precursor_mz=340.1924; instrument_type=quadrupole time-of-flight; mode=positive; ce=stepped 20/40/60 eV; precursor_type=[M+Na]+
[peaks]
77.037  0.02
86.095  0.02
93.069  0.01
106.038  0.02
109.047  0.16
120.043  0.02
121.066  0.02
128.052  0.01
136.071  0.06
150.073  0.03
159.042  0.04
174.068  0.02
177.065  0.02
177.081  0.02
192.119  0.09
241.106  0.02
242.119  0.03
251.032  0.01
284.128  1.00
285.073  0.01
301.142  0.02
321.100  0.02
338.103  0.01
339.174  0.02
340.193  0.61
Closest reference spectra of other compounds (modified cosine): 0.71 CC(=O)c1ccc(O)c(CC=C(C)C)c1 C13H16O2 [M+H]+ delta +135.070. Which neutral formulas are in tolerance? C16H29ClFN3 (-0.7 ppm), C14H25F2N5O (+1.5 ppm), C11H26F3N5O2 (-2.1 ppm), C17H24FN5 (+5.1 ppm); 8 CHNOPSFCl formulas within 10 ppm. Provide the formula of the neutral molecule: C17H24FN5. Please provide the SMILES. c1(F)cccc(CN(Cc2nnnn2C(C)(C)C)C2CCC2)c1. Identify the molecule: N-[(1-tert-butyl-1H-1,2,3,4-tetrazol-5-yl)methyl]-N-[(3-fluorophenyl)methyl]cyclobutanamine.
